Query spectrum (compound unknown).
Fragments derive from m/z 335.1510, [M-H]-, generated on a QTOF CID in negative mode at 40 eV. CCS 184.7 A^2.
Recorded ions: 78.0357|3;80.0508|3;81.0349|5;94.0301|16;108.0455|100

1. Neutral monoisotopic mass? 336.1586
2. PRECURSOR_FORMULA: C19H19N4O2-
3. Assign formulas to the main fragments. 108.0455 C6H6NO-, 94.0301 C5H4NO-, 81.0349 C5H5O-, 80.0508 C5H6N-, 78.0357 C5H4N-
4. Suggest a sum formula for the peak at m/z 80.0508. C5H6N-
5. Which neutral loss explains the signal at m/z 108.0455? C13H13N3O
6. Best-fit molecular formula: C19H20N4O2
7. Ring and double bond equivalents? 12
8. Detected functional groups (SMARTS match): amide, aniline nitrogen, nitrile, benzene ring, pyridine, piperidine
9. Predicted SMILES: N#Cc1ccccc1N1CCCC(NC(=O)Cn2ccccc2=O)C1
10. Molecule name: N-[1-(2-cyanophenyl)piperidin-3-yl]-2-(2-oxo-1,2-dihydropyridin-1-yl)acetamide
